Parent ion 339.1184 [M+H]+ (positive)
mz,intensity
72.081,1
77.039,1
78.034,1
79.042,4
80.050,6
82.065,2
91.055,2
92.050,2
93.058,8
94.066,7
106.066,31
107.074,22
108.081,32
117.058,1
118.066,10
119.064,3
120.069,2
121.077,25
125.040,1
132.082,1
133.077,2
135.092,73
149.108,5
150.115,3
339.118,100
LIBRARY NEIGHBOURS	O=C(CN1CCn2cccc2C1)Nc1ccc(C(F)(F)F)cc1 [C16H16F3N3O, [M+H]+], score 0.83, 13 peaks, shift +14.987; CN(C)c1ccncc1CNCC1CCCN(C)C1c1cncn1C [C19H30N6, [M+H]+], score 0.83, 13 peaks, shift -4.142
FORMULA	C16H19FN2O3S
SMILES	CCN(C(C)c1cccnc1)S(=O)(=O)c1ccc(F)c(OC)c1
NAME	N-ethyl-4-fluoro-3-methoxy-N-[1-(pyridin-3-yl)ethyl]benzene-1-sulfonamide
INSTRUMENT	Bruker timsTOF Pro 2
COLLISION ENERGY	stepped 20/40/60 eV
CCS	178.7
